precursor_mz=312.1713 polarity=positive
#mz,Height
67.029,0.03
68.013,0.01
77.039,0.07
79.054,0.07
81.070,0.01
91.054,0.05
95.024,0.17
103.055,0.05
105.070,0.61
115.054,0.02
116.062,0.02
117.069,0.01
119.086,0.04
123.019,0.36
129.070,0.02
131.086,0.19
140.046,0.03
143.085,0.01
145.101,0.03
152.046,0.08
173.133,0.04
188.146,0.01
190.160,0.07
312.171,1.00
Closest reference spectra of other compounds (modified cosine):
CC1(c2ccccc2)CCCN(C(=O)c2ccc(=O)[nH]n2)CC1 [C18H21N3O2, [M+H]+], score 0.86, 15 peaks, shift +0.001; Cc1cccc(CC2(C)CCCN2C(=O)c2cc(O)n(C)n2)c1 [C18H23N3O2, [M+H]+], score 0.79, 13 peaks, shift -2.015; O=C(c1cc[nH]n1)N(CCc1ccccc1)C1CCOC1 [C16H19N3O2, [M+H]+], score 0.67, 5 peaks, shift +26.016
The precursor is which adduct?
[M+H]+
Which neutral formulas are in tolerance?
C15H22FN3O3 (-1.6 ppm), C18H21N3O2 (+2.1 ppm), C12H23F2N3O4 (-5.3 ppm), C13H21F4N3O (+6.3 ppm); 26 CHNOPSFCl formulas within 10 ppm
Based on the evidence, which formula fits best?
C18H21N3O2
Precursor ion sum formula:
C18H22N3O2+
Which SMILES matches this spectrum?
Cc1ccc(CC2CCCN(C(=O)c3ccc(=O)[nH]n3)C2)cc1
MS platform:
Bruker timsTOF Pro 2
Which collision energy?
20/40/60 eV combined
Collision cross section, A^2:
169.7
